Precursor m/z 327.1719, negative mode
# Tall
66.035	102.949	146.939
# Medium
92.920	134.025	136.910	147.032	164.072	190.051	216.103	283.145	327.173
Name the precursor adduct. [M-H]-
Candidate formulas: C19H24N2O3 (+1.5 ppm), C16H25FN2O4 (-2.0 ppm), C11H28N4O5S (+3.5 ppm), C17H29O4P (-3.6 ppm), C9H25FN8O2S (-4.1 ppm); 19 CHNOPSFCl formulas within 5 ppm
Which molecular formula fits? C19H24N2O3
Instrument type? Orbitrap ID-X
Which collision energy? NCE 45%
